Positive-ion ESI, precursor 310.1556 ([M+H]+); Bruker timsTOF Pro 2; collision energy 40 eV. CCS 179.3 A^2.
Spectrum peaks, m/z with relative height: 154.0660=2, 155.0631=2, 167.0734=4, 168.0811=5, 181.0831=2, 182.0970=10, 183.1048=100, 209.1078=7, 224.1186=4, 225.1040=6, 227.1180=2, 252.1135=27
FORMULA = C18H19N3O2
SMILES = c1c(C)ccc2nc(C3CC3)cc(-c3nc(CCOC)no3)c12
